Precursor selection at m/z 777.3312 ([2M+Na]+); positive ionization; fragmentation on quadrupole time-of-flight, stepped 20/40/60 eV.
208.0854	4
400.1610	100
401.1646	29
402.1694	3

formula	C20H22F3N3O
smiles	CN(C(=O)CC1CCC(C(F)(F)F)CC1)c1ccc(-c2ccccc2)nn1
